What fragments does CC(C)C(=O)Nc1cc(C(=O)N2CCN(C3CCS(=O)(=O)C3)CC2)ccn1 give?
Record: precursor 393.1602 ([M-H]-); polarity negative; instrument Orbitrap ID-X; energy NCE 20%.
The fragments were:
|m/e|height|ion|
|:-:|:-:|:-:|
|61.988|0.58||
|117.001|0.19|C4H5O2S-|
|204.102|0.04||
|275.151|0.43|C14H19N4O2-|
|330.146|0.16||
|393.160|1.00|C18H25N4O4S-|
